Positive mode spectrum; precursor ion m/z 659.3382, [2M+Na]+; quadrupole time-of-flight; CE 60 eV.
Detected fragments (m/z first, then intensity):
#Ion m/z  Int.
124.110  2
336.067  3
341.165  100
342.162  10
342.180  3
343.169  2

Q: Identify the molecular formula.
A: C18H23FN2O2
Q: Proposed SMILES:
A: c1(F)ccc(C2(C(=O)N3CCC(C(N)=O)C3)CCCCC2)cc1
